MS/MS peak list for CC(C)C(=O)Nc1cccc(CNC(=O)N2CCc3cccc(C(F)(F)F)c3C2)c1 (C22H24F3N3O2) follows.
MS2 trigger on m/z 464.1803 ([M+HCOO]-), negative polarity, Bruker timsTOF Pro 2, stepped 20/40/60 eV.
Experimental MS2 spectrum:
127.036 (3, C7H5F2-), 147.056 (5, C8H7N2O-), 180.063 (13, C10H8F2N-), 217.099 (70, C12H13N2O2-), 398.169 (8, C22H22F2N3O2-), 418.175 (100, C22H23F3N3O2-)
CCS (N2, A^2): 208.3
